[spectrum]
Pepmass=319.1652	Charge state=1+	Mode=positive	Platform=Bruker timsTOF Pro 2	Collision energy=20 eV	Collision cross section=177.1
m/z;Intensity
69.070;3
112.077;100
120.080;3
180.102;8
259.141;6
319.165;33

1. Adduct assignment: [M+H]+
2. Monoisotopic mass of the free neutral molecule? 318.1580
3. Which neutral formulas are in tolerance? C17H22N2O4 (-0.1 ppm), C14H26ClF3O2 (+1.8 ppm), C15H27O5P (-5.3 ppm), C15H27FN2S2 (-6.4 ppm), C7H21ClF2N10 (-8.8 ppm); 34 CHNOPSFCl formulas within 10 ppm
4. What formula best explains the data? C17H22N2O4
5. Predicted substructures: ester, amide, lactam, methoxy, benzene ring
6. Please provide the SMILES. COC(=O)C(C)c1ccc(NC(=O)C2CCCCC(=O)N2)cc1
